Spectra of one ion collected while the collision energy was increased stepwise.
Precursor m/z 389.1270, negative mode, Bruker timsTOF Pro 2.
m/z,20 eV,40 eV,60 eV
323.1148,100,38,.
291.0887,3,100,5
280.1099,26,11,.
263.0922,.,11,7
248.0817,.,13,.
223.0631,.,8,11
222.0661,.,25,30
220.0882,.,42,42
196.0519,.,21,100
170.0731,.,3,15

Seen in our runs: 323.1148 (C17H15N4O3-) tops the low-energy scan, 196.0519 (C11H6N3O-) tops the high-energy scan.
ADDUCT: [M+HCOO]-
FRAGMENTS: 323.1148 C17H15N4O3-; 291.0887 C16H11N4O2-; 248.0817 C15H10N3O-; 223.0631 C12H7N4O-; 222.0661 C13H8N3O-; 220.0882 C14H10N3-; 196.0519 C11H6N3O-
FORMULA: C17H17FN4O3
SMILES: COC1CC(C(N)=O)N(C(=O)c2ccc(-c3cncnc3)cc2F)C1
